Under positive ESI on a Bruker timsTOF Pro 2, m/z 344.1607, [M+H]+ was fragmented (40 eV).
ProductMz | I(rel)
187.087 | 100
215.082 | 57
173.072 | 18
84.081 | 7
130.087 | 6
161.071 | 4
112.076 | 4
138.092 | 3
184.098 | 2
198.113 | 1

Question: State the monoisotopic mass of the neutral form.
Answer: 343.1532
Question: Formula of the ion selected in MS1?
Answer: C18H22N3O4+
Question: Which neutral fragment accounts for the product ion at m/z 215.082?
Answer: C6H11NO2
Question: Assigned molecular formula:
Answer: C18H21N3O4
Question: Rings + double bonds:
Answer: 10
Question: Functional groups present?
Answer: carboxylic acid, amide, benzene ring, pyrrolidine, pyrimidine
Question: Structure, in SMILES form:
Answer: CC1(C(=O)O)CCN(C(=O)CCCc2nc3ccccc3c(=O)[nH]2)C1
